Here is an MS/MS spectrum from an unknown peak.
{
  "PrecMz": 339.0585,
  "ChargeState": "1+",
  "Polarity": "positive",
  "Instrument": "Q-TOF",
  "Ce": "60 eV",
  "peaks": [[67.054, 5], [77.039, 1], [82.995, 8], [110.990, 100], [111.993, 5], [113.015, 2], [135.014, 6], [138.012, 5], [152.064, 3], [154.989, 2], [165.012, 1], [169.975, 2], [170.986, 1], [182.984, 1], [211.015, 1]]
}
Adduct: [M+H]+
Formula: C13H14N4O3S2
Smiles: c1(-c2nc(CNS(=O)(=O)C3CCC(C#N)C3)no2)cccs1
